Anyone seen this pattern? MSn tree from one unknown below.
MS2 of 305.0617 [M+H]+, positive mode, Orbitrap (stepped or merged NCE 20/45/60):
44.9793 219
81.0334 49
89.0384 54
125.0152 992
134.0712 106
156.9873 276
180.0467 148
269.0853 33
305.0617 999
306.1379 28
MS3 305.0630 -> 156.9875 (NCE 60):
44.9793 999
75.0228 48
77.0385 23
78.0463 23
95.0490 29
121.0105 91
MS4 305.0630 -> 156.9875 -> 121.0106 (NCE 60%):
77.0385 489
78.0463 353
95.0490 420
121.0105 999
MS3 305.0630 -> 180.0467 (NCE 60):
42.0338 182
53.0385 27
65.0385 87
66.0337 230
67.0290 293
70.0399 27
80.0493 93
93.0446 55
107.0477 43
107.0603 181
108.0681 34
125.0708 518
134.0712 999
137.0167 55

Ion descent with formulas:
C14H14ClN4S+ -(C7H8N4)-> C7H6ClS+ -(ClH)-> C7H5S+
C14H14ClN4S+ -(C7H6Cl)-> C7H8N4S+
Formula: C14H13ClN4S
Smiles: Cc1cc(C)n2c(SCc3ccccc3Cl)nnc2n1
